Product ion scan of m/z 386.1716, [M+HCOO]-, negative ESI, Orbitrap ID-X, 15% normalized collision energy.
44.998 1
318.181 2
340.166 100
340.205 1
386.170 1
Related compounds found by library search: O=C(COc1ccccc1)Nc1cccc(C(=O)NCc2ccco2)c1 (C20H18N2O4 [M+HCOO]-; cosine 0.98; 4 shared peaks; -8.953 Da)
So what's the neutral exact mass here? 341.1739
Which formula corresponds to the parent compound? C19H23N3O3
Deduce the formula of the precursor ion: C20H24N3O5-
Which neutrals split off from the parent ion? CH2O2 (formic acid from the adduct) to 340.166
Connectivity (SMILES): CNC(=O)c1cccc(NC(=O)CC2(n3cccc3)CCOCC2)c1
